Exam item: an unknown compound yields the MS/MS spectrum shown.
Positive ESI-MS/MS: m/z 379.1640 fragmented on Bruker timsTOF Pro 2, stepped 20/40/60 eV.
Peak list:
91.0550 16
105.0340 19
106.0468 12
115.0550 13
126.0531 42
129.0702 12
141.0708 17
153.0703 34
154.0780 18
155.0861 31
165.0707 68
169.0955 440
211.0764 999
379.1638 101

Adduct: [M+H]+
Formula: C20H21F3N2O2
Smiles: C1CN(CC(F)(F)F)CCN1C(=O)c1cc(Cc2ccccc2)ccc1O
